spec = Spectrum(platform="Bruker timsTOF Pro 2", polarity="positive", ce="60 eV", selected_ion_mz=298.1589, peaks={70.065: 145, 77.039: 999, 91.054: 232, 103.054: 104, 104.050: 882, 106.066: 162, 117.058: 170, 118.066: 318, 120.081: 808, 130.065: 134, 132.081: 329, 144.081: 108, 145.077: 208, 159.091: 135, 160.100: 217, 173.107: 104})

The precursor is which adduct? [M+H]+
Molecular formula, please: C14H23N3O2S
Structure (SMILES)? CC(CN1CCN(c2ccccc2)CC1)NS(C)(=O)=O
